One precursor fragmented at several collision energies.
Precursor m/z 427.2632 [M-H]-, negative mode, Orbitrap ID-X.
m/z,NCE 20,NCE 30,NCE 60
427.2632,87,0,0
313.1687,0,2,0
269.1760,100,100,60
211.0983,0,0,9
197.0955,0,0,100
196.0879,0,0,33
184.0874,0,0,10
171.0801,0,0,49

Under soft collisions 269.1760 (C16H21N4-) leads; under hard collisions 197.0955 (C12H11N3-) leads.
FORMULA: C23H36N6S
SMILES: CCN(CC)CCNC(=S)Nc1ccc2nc(N3CCN(CC)CC3)cc(C)c2c1
NAME: D-I03
